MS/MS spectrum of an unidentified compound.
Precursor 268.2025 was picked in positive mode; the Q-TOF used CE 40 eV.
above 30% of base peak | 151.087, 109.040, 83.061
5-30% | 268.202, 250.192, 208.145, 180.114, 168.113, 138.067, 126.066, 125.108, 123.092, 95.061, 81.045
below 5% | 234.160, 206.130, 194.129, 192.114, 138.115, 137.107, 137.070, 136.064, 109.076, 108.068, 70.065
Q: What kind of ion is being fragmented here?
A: [M+H]+
Q: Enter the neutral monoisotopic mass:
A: 267.1947
Q: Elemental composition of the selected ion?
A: C14H26N3O2+
Q: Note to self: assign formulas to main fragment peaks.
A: 151.087 C8H11N2O+; 109.040 C5H5N2O+; 83.061 C4H7N2+
Q: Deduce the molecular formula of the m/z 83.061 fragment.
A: C4H7N2+
Q: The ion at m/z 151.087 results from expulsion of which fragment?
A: C6H15NO
Q: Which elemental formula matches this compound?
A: C14H25N3O2
Q: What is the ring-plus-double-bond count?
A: 4
Q: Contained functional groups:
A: amide; alcohol; pyrazole
Q: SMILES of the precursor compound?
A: OC(CNC(=O)c1cc(C(C)C)nn1C)C(C)CC
Q: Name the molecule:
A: N-(2-hydroxy-3-methylpentyl)-1-methyl-3-(propan-2-yl)-1H-pyrazole-5-carboxamide
